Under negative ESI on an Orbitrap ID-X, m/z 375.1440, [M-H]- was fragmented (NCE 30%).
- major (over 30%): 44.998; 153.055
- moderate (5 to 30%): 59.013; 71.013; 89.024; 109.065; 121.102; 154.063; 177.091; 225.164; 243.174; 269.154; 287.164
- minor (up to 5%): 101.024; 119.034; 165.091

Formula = C20H24O7
Class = Lipids and lipid-like molecules / Prenol lipids
Smiles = CC(=CC=CC1(C)OC(=O)C23CC=C(C(=O)O)CCC2(O)C1CC3)C(=O)O
Name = Demethoxydeacetoxypseudolaric acid b
